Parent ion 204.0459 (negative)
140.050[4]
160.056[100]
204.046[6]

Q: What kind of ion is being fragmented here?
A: [M-H]-
Q: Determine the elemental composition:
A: C11H8FNO2
Q: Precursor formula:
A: C11H7FNO2-
Q: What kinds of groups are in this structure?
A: carboxylic acid; benzene ring; pyridine; aryl fluoride
Q: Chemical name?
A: 7-fluoro-2-methylquinoline-4-carboxylic acid
Q: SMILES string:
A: Cc1cc(C(=O)O)c2ccc(F)cc2n1
Q: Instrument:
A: Orbitrap ID-X, MSn scans merged into one pseudo-MS2
Q: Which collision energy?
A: merged NCE 15/20/40/60
